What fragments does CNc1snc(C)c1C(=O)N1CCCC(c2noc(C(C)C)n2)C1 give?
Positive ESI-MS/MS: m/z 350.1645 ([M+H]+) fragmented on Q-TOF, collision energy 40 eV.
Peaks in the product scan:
155.028:100.0(C6H7N2OS+) 196.145:57.8(C10H18N3O+) 126.103:32.9(C6H12N3+) 114.001:9.5 109.077:7.1(C6H9N2+) 86.006:5.6 167.118:4.9(C9H15N2O+) 128.017:3.6(C5H6NOS+) 82.030:2.9(C4H4NO+) 127.087:2.7(C6H11N2O+)
Collision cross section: 183.6
